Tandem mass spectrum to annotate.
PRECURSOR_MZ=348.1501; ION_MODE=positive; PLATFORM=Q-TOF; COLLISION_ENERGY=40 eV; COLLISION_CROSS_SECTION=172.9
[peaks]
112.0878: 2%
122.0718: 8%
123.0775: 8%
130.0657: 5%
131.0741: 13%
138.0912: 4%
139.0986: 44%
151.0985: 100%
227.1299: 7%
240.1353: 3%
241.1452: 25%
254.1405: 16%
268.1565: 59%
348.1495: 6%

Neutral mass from [M+H]+: 348.1501 - 1.0073 = 347.1428 Da.
Accurate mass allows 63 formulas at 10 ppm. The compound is C16H21N5O2S (+3.5 ppm, 9 rings plus double bonds).
How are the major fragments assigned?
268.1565 C15H18N5+, loss of CH4O2S
254.1405 C14H16N5+, loss of C2H6O2S
241.1452 C14H17N4+, loss of C2H5NO2S
151.0985 C7H11N4+, loss of C9H11NO2S
139.0986 C6H11N4+, loss of C10H11NO2S
Give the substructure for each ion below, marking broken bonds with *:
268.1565 *N1CCN(c2ccnc(N(C)C)n2)Cc2ccccc21
241.1452 *CN(Cc1ccccc1*)c1ccnc(N(C)C)n1
139.0986 *N(*)c1ccnc(N(C)C)n1
We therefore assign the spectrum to CN(C)c1nccc(N2CCN(S(C)(=O)=O)c3ccccc3C2)n1, a compound of formula C16H21N5O2S.
